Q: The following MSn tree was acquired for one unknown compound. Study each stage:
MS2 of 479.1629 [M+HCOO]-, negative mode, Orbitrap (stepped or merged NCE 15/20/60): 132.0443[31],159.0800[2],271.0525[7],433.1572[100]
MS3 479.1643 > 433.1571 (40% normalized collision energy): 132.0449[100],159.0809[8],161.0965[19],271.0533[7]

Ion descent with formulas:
C26H27N2O5S- -(CH2O2)-> C25H25N2O3S-
Write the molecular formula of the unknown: C25H26N2O3S
Predicted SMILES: c1(C2(C(=O)Nc3ccc(CC(=O)NCc4cccs4)cc3)CCOCC2)ccccc1
